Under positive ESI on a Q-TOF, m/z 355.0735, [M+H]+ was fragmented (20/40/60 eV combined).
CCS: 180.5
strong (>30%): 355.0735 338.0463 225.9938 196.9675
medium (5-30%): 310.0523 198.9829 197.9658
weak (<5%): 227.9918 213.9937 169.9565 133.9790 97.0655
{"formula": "C15H16Cl2N4O2", "smiles": "c12cc(Cl)c(Cl)cc1ncc(NCC1(C(N)=O)CCOCC1)n2", "name": "4-{[(6,7-dichloroquinoxalin-2-yl)amino]methyl}oxane-4-carboxamide"}
